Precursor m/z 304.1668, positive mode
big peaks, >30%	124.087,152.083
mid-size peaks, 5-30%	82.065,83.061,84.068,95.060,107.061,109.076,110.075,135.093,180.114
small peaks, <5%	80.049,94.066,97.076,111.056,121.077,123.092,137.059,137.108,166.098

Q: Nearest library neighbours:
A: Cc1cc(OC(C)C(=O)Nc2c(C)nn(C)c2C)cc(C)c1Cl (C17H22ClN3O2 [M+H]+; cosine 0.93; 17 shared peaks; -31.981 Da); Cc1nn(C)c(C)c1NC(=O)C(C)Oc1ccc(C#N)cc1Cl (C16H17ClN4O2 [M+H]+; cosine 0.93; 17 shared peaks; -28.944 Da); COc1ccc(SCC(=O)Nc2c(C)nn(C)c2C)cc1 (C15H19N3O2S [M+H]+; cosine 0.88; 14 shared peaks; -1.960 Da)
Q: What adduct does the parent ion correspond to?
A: [M+H]+
Q: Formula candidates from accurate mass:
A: C13H22FN3O4 (+0.3 ppm), C16H21N3O3 (+4.1 ppm), C16H24ClF2N (+9.9 ppm); 22 CHNOPSFCl formulas within 10 ppm
Q: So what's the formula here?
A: C16H21N3O3
Q: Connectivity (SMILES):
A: COc1ccc(OC(C)C(=O)Nc2c(C)nn(C)c2C)cc1
Q: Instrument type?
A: Bruker timsTOF Pro 2
Q: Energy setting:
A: 60 eV
Q: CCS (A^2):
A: 177.3
